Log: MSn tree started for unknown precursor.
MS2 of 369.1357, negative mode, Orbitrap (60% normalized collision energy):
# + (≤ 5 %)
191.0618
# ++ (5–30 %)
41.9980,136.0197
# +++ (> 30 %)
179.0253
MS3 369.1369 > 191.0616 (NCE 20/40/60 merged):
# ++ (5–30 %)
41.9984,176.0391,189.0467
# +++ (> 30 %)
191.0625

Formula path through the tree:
C19H18FN4O3- -(C6H11FN2O3)-> C13H7N2-
{"adduct": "[M-H]-", "formula": "C19H19FN4O3", "smiles": "Cn1cccc1C(=O)N1CCC(n2c(=O)[nH]c3ccc(F)cc3c2=O)CC1", "name": "6-fluoro-3-(1-(1-methyl-1H-pyrrole-2-carbonyl)piperidin-4-yl)quinazoline-2,4(1H,3H)-dione"}
